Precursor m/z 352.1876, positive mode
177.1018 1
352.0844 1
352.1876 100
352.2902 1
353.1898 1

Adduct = [M+H]+
Candidate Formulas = C18H21N7O (-1.2 ppm), C13H21F4N7 (+2.5 ppm), C15H27F2N3O2S (+3.2 ppm); 18 CHNOPSFCl formulas within 5 ppm
Formula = C18H21N7O
Smiles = Cc1cnn(-c2cc(NCc3ccnc(N4CCOCC4)c3)ncn2)c1
Instrument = Orbitrap ID-X
Collision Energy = NCE 20%
